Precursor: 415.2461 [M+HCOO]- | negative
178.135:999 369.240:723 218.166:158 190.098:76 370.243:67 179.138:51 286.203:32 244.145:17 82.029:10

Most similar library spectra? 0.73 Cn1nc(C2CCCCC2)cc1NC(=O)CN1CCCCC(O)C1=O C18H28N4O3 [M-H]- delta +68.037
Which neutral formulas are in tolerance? C20H30N6O (-0.6 ppm), C20H38N2S2 (+0.7 ppm), C12H34N8O3S (+1.2 ppm); 29 CHNOPSFCl formulas within 10 ppm
Composition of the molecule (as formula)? C20H30N6O
Peak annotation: 369.240 C20H29N6O-, 286.203 C16H24N5-, 218.166 C13H20N3-, 190.098 C10H12N3O-, 178.135 C10H16N3-
Present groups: lactam, pyrazole, pyrimidine
Output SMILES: CCn1cc(C2NC(=O)CCC2Nc2cc(C(C)C)nc(C(C)C)n2)cn1
Identify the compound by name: (5R,6S)-5-{[2,6-bis(propan-2-yl)pyrimidin-4-yl]amino}-6-(1-ethyl-1H-pyrazol-4-yl)piperidin-2-one
Which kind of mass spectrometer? Bruker timsTOF Pro 2
Which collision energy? 40 eV
CCS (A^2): 203.5
